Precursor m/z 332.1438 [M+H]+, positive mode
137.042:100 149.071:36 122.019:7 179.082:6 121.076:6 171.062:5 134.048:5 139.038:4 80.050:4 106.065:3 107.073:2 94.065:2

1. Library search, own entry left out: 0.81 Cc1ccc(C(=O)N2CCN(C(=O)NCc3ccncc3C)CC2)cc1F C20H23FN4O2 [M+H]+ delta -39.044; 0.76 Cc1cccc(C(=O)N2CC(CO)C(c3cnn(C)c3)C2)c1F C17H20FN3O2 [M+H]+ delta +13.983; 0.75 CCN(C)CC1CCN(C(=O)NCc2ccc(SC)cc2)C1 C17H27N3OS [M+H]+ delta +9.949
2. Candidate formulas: C17H21N3O2S (+3.2 ppm), C12H22ClN7S (+5.8 ppm), C14H19F2N3O4 (+6.5 ppm), C8H20F2N7O3P (+9.6 ppm); 54 CHNOPSFCl formulas within 10 ppm
3. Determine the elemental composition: C17H21N3O2S
4. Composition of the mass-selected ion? C17H22N3O2S+
5. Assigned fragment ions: 149.071 C8H9N2O+, 137.042 C8H9S+, 122.019 C7H6S+
6. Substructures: amide; thioether; benzene ring; pyrimidine
7. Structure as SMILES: c1(CCC(=O)NCc2ccc(SC)cc2)c(C)nc(=O)[nH]c1C
8. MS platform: Bruker timsTOF Pro 2
9. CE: 40 eV
10. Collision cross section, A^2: 168.3
